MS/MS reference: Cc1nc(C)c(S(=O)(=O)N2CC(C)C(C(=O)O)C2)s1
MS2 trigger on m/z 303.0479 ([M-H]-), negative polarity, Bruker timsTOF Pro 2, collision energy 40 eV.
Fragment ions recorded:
190.997|49 [C5H7N2O2S2-]  175.984|716 [C5H6NO2S2-]  112.022|1000 [C5H6NS-]  70.996|67  64.969|98 [HO2S-]
CCS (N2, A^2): 171.8
